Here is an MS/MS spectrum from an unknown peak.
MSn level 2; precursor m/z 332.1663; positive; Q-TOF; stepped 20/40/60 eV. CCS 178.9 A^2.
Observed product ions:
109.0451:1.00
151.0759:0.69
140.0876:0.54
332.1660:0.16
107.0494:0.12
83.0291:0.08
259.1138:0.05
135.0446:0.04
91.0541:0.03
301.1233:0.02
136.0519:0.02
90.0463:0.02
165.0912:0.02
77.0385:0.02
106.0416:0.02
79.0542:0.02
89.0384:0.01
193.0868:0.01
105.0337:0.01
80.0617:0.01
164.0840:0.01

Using [M+H]+, the arithmetic 332.1663 - 1.0073 gives 331.1590 Da for M.
Candidates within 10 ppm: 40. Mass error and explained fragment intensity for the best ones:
C12H22FN7OS -0.1 ppm, 100%
C19H22FNO3 +2.0 ppm, 100%
C14H23ClFN5O +4.6 ppm, 100%
C13H23FN5O2P +5.1 ppm, 100%
C12H19F2N7O2 +6.6 ppm, 99%
Both C19H22FNO3 and C12H22FN7OS account for the product ions equally. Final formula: C19H22FNO3 (+2.0 ppm, RDBE 9).
Which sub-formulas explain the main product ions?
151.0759 C9H11O2+, loss of C10H12FNO
140.0876 C8H11FN+, loss of C11H12O3
135.0446 C8H7O2+, loss of C11H16FNO
109.0451 C7H6F+, loss of C12H17NO3; fluorobenzyl
107.0494 C7H7O+, loss of C12H16FNO2; hydroxybenzyl
91.0541 C7H7+, loss of C12H16FNO3; benzyl/tropylium
Annotation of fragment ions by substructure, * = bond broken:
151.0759 *Cc1ccc(OC)c(OC)c1
140.0876 *N(C)Cc1ccccc1F
135.0446 *c1ccc(OC)c(OC)c1
109.0451 *Cc1ccccc1F
This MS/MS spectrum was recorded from COc1ccc(CCC(=O)N(C)Cc2ccccc2F)cc1OC, which has the formula C19H22FNO3.
